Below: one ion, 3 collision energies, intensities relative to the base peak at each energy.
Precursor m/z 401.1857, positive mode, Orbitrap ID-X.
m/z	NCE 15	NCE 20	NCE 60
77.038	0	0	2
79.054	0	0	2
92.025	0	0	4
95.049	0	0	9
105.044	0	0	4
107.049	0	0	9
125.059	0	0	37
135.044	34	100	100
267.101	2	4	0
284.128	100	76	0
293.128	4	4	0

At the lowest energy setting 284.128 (C17H18NO3+) is the base peak; at the highest, 135.044 (C8H7O2+) is.
ADDUCT: [M+H]+
FORMULA: C25H24N2O3
SMILES: COc1ccc(C(CNC(=O)c2cccc(OC)c2)c2c[nH]c3ccccc23)cc1
